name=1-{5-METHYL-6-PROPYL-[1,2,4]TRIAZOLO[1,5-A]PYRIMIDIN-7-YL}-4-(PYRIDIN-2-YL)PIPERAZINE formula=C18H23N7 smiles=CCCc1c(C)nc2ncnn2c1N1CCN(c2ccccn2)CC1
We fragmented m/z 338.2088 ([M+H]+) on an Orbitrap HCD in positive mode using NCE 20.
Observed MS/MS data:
mass/charge,Relative intensity (%)
147.091,49
148.086,4
218.139,2
237.112,9
338.209,100
